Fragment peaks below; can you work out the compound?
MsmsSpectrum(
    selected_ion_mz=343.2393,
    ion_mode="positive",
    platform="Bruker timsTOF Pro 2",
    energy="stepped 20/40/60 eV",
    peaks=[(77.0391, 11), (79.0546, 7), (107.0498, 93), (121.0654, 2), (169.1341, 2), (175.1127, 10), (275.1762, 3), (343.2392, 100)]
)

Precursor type [M+H]+; M(neutral) = 343.2393 - 1.0073 = 342.2320 Da.
Formula: C21H30N2O2, +3.8 ppm, RDBE 8 (one of 20 candidates at 10 ppm).
Fragment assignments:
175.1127 C12H15O+, loss of C9H16N2O
107.0498 C7H7O+, loss of C14H24N2O
79.0546 C6H7+, loss of C15H24N2O2
77.0391 C6H5+, loss of C15H26N2O2; phenyl
Identified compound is 1-(1-{[2-(cyclopentyloxy)phenyl]methyl}piperidin-4-yl)pyrrolidin-2-one; C21H30N2O2; C1CCCC1Oc1ccccc1CN1CCC(N2CCCC2=O)CC1
